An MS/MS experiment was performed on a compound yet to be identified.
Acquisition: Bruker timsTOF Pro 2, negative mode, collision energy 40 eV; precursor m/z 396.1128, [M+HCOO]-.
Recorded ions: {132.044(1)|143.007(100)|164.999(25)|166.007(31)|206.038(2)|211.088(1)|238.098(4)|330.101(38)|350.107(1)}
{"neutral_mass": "351.1150", "precursor_ion": "C18H20ClFN3O4-", "fragments": "330.101 C17H17ClN3O2-, 166.007 C8H5ClNO-, 143.007 C7H5ClF-", "formula": "C17H19ClFN3O2", "rdbe": "9", "groups": "amide, benzene ring, pyrazole, aryl fluoride, aryl chloride", "name": "2-(3-chloro-2-fluorophenyl)-N-[(2R,3S)-2-(1,3-dimethyl-1H-pyrazol-4-yl)oxolan-3-yl]acetamide", "smiles": "n1c(C)c(C2OCCC2NC(=O)Cc2cccc(Cl)c2F)cn1C"}
